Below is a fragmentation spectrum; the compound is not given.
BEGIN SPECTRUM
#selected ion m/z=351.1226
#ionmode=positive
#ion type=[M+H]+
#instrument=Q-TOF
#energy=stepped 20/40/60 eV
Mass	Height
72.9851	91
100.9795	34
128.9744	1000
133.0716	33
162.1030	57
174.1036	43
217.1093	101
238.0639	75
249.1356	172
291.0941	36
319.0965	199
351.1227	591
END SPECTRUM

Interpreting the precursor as [M+H]+ gives M = 351.1226 - 1.0073, i.e. 350.1153 Da.
formula_candidates=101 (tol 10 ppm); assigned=C16H19ClN4O3; error=+2.2 ppm; rdbe=9
Which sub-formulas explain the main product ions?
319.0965 C15H16ClN4O2+, loss of methanol (CH4O)
249.1356 C12H17N4O2+, loss of C4H3ClO
238.0639 C12H13ClNO2+, loss of C4H7N3O
162.1030 C9H12N3+, loss of C7H8ClNO3
128.9744 C5H2ClO2+, loss of C11H18N4O
100.9795 C4H2ClO+, loss of C12H18N4O2
72.9851 C3H2Cl+, loss of C13H18N4O3
Annotated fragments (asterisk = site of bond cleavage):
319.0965 *Cc1n[nH]c(C2CN(C(=O)c3ccc(Cl)o3)CC2C2CC2)n1
249.1356 *C(=O)N1CC(c2nc(COC)n[nH]2)C(C2CC2)C1
238.0639 *C1CN(C(=O)c2ccc(Cl)o2)CC1C1CC1
128.9744 *C(=O)c1ccc(Cl)o1
Assigned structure COCc1n[nH]c(C2CN(C(=O)c3ccc(Cl)o3)CC2C2CC2)n1; molecular formula C16H19ClN4O3.
